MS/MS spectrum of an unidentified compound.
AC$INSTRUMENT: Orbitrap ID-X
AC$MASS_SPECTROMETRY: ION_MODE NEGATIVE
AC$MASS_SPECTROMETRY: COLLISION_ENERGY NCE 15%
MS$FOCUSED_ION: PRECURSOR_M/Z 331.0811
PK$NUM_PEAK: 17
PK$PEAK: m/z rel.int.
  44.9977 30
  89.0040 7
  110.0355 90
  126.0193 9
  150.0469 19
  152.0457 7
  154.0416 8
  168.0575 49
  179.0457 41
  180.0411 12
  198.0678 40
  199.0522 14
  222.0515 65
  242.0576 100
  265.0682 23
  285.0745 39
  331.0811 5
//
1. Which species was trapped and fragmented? [M+HCOO]-
2. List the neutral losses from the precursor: CH2O2 (formic acid from the adduct) to 285.0745
3. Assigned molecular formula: C9H11FN6O4
4. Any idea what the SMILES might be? [N-]=[N+]=NC1(CO)OC(n2ccc(N)nc2=O)C(F)C1O
5. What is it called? Azvudine
